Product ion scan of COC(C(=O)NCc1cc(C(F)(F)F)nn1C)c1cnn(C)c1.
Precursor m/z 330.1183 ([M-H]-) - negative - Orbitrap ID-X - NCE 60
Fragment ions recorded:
mz,intensity
41.9981,370
54.0344,85
64.0062,404
65.0140,87
66.0345,53
68.9952,999
79.0296,867
106.0167,182
121.0402,233
129.0266,43
148.0878,38
149.0325,226
183.0119,39
